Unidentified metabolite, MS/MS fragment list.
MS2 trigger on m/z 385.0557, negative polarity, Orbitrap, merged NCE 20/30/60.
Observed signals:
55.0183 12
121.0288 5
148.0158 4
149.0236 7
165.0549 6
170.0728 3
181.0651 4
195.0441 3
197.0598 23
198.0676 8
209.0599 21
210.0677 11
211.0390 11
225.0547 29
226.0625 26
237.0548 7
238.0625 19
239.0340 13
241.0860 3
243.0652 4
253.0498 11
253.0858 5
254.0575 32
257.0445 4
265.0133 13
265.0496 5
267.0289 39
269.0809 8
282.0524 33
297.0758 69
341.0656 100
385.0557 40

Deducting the [M-H]- adduct from the precursor gives 385.0557 + 1.0073 = 386.0630 Da.
With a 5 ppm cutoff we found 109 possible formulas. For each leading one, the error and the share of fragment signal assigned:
C13H15FN6O3S2 -0.3 ppm, 81%
C20H15FO5S +1.4 ppm, 81%
C17H16F2O6S -1.5 ppm, 89%
C11H15F5O9 -1.7 ppm, 81%
C19H14O9 -2.1 ppm, 100%
Fragment-based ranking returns C19H14O9; error = -2.1 ppm, RDBE = 13.
MS2 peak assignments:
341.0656 C18H13O7-, loss of carbon dioxide (CO2)
297.0758 C17H13O5-, loss of C2O4
282.0524 C16H10O5-, loss of C3H3O4
267.0289 C15H7O5-, loss of C4H6O4
254.0575 C15H10O4-, loss of C4H3O5
Predicted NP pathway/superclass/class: Polyketides > Aromatic polyketides > Depsidones
Found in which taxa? Lobaria pulmonaria, Stereocaulon alpinum, among others
Solution: Stictic acid (C19H14O9), SMILES COc1cc(C)c2c(c1C=O)Oc1c(c(C)c(O)c3c1C(O)OC3=O)OC2=O.
A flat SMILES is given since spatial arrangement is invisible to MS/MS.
